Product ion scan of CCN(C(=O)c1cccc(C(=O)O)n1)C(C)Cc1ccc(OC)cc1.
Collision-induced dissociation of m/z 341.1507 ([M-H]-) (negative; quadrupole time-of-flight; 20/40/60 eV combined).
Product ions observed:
strong (>30%): 341.151 [C19H21N2O4-] 218.119 [C13H16NO2-] 149.072 [C8H9N2O-]
medium (5-30%): 106.043 [C7H6O-] 78.036 [C5H4N-] 198.092 183.068
weak (<5%): 147.081 [C10H11O-] 121.066 [C8H9O-] 188.108 [C12H14NO-]
